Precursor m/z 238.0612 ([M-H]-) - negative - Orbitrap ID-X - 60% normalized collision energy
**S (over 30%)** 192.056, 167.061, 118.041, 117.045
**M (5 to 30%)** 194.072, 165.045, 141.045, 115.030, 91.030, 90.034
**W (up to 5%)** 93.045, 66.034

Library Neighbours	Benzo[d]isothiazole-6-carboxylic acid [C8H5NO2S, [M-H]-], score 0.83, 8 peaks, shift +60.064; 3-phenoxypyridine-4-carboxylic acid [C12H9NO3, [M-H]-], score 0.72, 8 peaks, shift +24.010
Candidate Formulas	C8H9F4N3O (+1.3 ppm), C13H9N3O2 (-4.2 ppm), C6H14FN5S2 (+4.2 ppm); 6 CHNOPSFCl formulas within 5 ppm
Formula	C13H9N3O2
Fragments	194.072 C12H8N3-, 192.056 C12H6N3-, 117.045 C7H5N2-, 115.030 C7H3N2-, 90.034 C6H4N-
Smiles	O=C(O)c1cccnc1-n1cnc2ccccc21
Name	2-(1H-benzimidazol-1-yl)nicotinic acid
